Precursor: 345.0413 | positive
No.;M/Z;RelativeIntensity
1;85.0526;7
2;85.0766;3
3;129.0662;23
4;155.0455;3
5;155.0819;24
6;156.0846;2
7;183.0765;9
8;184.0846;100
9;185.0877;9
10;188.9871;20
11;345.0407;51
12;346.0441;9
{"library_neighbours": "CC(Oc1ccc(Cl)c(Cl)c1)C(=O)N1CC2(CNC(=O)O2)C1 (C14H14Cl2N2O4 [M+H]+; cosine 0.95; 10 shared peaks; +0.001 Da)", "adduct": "[M+H]+", "neutral_mass": "344.0331", "formula": "C14H14Cl2N2O4", "fragments": "184.0846 C8H12N2O3+; 155.0819 C7H11N2O2+; 129.0662 C5H9N2O2+", "smiles": "CC(Oc1ccc(Cl)cc1Cl)C(=O)N1CC2(CNC(=O)O2)C1", "instrument": "Bruker timsTOF Pro 2", "collision_energy": "20 eV"}
